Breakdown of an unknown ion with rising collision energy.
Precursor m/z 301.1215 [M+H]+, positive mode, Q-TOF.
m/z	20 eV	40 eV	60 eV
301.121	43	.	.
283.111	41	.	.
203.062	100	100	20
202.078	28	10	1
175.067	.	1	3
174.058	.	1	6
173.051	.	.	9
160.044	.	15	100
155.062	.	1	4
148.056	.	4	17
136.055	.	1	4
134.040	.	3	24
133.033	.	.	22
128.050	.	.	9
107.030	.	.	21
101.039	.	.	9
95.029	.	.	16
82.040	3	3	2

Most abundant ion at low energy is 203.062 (C11H8FN2O+); at high energy it is 160.044 (C9H5FN2+).
Q: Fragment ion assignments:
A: 283.111 C14H12FN6+; 203.062 C11H8FN2O+; 202.078 C11H9FN3+; 160.044 C9H5FN2+; 95.029 C6H4F+
Q: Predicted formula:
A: C14H13FN6O
Q: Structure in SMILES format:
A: Cc1cc(C(=O)NCc2nnc[nH]2)nn1-c1cccc(F)c1
